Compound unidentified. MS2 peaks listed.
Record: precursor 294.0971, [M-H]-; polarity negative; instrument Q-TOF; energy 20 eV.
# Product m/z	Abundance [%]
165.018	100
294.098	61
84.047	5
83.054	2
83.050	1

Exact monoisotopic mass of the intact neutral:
295.1042
Molecular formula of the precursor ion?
C15H17FNO2S-
Elemental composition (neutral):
C15H18FNO2S
Unsaturation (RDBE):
7
Notes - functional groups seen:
amide, alcohol, benzene ring, thiophene, aryl fluoride
Which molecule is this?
4-fluoro-N-(4-hydroxy-2-methylbutan-2-yl)-3-methyl-1-benzothiophene-2-carboxamide
Structure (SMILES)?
C(CO)C(C)(C)NC(=O)c1sc2cccc(F)c2c1C
